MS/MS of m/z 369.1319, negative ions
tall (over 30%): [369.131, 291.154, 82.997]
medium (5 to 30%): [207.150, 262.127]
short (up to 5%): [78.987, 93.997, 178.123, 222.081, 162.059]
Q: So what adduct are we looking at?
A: [M-H]-
Q: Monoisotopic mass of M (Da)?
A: 370.1385
Q: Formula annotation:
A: C17H26N2O3S2
Q: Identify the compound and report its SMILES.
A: CS(=O)(=O)N1CCCC(C(=O)NC(c2cccs2)C2CCCC2)C1
Q: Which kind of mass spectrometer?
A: Bruker timsTOF Pro 2
Q: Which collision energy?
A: stepped 20/40/60 eV
Q: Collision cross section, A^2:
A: 185.2
